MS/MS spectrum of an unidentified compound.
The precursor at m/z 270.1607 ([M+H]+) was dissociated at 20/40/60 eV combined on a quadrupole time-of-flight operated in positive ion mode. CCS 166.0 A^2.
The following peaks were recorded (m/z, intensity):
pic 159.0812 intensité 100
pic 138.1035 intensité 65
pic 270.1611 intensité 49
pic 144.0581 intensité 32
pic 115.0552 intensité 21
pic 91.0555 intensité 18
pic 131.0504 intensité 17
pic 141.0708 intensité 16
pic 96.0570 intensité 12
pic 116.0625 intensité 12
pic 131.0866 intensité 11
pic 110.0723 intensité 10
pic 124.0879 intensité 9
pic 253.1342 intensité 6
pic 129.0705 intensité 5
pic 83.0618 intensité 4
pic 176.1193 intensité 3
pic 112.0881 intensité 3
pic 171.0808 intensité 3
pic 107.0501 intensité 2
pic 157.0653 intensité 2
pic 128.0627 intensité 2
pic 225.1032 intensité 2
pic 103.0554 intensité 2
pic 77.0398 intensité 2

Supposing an [M+H]+ ion, M works out to 270.1607 - 1.0073 = 269.1534 Da.
11 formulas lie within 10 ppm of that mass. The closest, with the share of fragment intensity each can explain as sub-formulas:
C8H21ClFN7 +1.2 ppm, 37%
C13H20FN3O2 -2.0 ppm, 36%
C16H19N3O +2.3 ppm, 76%
C16H19N3O is favoured by the fragmentation data (+2.3 ppm; RDBE 9).
Main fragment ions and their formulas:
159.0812 C11H11O+, loss of C5H9N3
144.0581 C8H6N3+, loss of C8H14O
138.1035 C7H12N3+, loss of C9H8O
115.0552 C9H7+, loss of C7H13N3O
91.0555 C7H7+, loss of C9H13N3O; benzyl/tropylium
Likely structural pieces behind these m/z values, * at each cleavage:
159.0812 *C(C)C1=Cc2ccccc2OC1
138.1035 *C(C)Nc1cnn(CC)c1
Compound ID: N-[1-(2H-chromen-3-yl)ethyl]-1-ethyl-1H-pyrazol-4-amine; molecular formula C16H19N3O; SMILES CCn1cc(NC(C)C2=Cc3ccccc3OC2)cn1
